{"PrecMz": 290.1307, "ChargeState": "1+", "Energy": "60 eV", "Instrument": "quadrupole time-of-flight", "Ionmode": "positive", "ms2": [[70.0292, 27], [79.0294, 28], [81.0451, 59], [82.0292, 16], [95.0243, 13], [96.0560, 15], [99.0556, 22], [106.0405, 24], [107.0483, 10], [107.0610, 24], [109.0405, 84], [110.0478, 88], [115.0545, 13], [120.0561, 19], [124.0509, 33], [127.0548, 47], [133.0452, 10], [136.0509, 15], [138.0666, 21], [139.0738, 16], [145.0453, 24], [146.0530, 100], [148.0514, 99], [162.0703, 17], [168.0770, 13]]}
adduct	[M+H]+
formula	C15H16FN3O2
groups	alcohol, methoxy, aniline nitrogen, benzene ring, pyrrolidine, pyrimidine, aryl fluoride
smiles	c1(OC)ccnc(N2CC(O)CC2c2ccc(F)cc2)n1
